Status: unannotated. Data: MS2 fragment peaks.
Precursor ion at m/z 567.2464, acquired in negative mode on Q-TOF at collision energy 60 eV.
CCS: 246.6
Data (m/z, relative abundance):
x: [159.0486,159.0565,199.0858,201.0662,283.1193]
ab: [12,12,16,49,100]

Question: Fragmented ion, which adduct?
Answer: [2M-H]-
Question: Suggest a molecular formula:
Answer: C15H16N4O2
Question: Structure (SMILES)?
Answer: CC(=O)N1CCc2cc(NC(=O)c3cc(C)n[nH]3)ccc21
